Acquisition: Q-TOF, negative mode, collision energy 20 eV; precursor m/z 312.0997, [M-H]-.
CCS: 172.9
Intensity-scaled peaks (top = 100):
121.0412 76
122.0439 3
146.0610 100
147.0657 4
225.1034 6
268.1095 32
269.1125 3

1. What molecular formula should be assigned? C16H15N3O4
2. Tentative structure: NC(=O)C(Cc1ccccc1)NC(=O)c1cccc(C(=O)O)n1
